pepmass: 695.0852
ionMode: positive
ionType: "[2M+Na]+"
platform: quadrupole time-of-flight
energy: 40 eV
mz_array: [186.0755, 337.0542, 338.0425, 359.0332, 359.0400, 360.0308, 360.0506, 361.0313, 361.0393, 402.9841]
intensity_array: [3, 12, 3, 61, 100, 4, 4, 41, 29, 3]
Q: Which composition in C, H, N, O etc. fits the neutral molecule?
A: C13H12ClF3N2O3
Q: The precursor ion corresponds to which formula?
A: C26H24Cl2F6N4NaO6+
